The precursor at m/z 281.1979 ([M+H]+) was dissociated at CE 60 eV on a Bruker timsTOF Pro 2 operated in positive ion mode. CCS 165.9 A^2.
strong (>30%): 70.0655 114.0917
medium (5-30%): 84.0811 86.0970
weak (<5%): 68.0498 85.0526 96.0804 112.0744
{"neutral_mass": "280.1899", "precursor_ion": "C14H25N4O2+", "fragments": "114.0917 C6H12NO+, 86.0970 C5H12N+, 84.0811 C5H10N+, 70.0655 C4H8N+, 68.0498 C4H6N+", "formula": "C14H24N4O2", "rdbe": "5", "groups": "amide, tertiary amine, morpholine, pyrazole", "smiles": "C1COCCN1CCn1ccc(NC(=O)C(C)(C)C)n1"}
